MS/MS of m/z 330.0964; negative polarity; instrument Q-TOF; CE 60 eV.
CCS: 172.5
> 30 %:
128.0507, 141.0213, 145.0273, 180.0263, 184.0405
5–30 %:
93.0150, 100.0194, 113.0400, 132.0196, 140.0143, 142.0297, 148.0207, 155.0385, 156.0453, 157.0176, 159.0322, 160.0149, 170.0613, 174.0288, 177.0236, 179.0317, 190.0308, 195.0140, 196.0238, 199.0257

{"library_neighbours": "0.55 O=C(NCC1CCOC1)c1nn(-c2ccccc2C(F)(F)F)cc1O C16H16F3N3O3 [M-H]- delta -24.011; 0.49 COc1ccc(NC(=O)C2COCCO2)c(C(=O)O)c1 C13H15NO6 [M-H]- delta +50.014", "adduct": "[M-H]-", "candidate_formulas": "C15H16F3NO4 (+1.6 ppm), C12H21Cl2F2N3O (+2.1 ppm), C13H18F5NOS (+2.3 ppm), C12H24Cl2FN3S (-4.6 ppm); 64 CHNOPSFCl formulas within 10 ppm", "formula": "C15H16F3NO4", "smiles": "C(C=C)Oc1ccc(C(F)(F)F)cc1C(=O)N(CC)CC(=O)O"}
